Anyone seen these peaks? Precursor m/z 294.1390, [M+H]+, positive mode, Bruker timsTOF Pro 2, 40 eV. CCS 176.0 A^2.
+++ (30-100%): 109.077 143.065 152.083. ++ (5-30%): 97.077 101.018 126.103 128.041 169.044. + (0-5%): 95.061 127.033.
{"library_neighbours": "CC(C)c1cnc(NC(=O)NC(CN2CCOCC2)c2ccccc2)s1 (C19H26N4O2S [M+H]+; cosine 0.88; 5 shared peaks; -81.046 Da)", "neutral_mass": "293.1310", "candidate_formulas": "C10H20FN5O2S (-1.5 ppm), C13H19N5OS (+2.4 ppm), C11H21FN3O3P (+4.3 ppm); 22 CHNOPSFCl formulas within 10 ppm", "formula": "C13H19N5OS", "fragments": "152.083 C7H10N3O+; 143.065 C6H11N2S+; 109.077 C6H9N2+", "smiles": "Cc1cc(CNC(=O)Nc2ncc(C(C)C)s2)n(C)n1", "name": "1-[(1,3-dimethyl-1H-pyrazol-5-yl)methyl]-3-[5-(propan-2-yl)-1,3-thiazol-2-yl]urea"}
